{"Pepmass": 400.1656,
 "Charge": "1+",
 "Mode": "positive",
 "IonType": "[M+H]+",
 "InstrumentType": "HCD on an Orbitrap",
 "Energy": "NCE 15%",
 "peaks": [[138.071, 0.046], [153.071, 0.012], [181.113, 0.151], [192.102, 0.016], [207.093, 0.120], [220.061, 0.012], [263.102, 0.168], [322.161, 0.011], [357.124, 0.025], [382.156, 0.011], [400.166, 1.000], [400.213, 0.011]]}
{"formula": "C21H22FN3O4", "smiles": "CC1(C)Oc2ccc(NC(=O)C(=O)N3CCN(c4ccc(F)cc4)CC3)cc2O1"}
